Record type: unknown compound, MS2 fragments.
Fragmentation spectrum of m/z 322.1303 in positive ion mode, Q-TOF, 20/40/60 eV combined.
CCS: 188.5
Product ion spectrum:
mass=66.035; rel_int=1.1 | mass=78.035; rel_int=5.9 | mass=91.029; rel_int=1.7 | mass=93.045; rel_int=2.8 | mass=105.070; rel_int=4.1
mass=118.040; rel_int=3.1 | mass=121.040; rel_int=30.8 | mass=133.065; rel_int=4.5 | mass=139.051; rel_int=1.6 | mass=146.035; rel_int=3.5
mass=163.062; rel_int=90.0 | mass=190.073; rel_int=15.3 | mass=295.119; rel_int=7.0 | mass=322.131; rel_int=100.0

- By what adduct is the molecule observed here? [M+H]+
- Formula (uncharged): C17H15N5O2
- What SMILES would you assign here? c1cnc(-n2cncn2)cc1C(=O)NC1CCOc2ccccc21
- Known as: N-(3,4-dihydro-2H-1-benzopyran-4-yl)-2-(1H-1,2,4-triazol-1-yl)pyridine-4-carboxamide
